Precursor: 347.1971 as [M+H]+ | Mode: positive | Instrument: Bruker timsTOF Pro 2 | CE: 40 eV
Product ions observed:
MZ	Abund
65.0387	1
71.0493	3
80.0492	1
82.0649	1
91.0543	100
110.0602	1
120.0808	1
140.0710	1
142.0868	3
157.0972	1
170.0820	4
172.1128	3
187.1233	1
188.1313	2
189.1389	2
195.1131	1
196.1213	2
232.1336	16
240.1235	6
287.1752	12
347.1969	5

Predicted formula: C19H26N2O4
Please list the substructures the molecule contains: ester; amide; methoxy; tertiary amine; benzene ring; piperidine
Q: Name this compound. methyl 1-benzyl-3-(oxolane-2-amido)piperidine-3-carboxylate
2D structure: COC(=O)C1(NC(=O)C2CCCO2)CCCN(Cc2ccccc2)C1
